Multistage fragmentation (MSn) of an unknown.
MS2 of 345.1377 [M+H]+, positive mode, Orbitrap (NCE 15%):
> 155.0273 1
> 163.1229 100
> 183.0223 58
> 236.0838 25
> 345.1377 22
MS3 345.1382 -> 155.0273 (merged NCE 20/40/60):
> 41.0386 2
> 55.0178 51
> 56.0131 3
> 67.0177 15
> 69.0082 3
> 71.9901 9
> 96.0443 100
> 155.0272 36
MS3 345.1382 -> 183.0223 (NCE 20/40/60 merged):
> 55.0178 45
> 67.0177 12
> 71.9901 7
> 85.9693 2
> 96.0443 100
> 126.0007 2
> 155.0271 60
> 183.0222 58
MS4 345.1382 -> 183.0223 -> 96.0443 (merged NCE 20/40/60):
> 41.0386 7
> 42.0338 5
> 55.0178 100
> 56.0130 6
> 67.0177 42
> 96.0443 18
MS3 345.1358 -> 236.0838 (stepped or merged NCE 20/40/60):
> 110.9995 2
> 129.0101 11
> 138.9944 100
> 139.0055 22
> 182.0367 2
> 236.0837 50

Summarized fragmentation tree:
C17H21N4O2S+ -(C11H14N2O)-> C6H7N2OS+
C17H21N4O2S+ -(C10H14N2)-> C7H7N2O2S+ -(C2HNOS)-> C5H6NO+
C17H21N4O2S+ -(C6H7NO)-> C11H14N3OS+
FORMULA	C17H20N4O2S
SMILES	Cc1cc(=O)nc(SCC(=O)N2CCN(c3ccccc3)CC2)[nH]1
